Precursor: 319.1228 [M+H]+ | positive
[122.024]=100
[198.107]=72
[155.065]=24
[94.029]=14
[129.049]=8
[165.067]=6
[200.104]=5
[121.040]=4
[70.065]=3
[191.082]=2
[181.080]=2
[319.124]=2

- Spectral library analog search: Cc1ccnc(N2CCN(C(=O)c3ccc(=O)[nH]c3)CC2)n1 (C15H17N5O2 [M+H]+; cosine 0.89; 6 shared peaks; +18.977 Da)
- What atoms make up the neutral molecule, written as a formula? C15H18N4O2S
- Identify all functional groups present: amide; pyridine; piperazine; thiazole
- Structure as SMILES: Cc1nc(N2CCN(C(=O)c3cccnc3O)CC2)sc1C
- MS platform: Bruker timsTOF Pro 2
- CE: 40 eV
- Collision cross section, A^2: 166.6
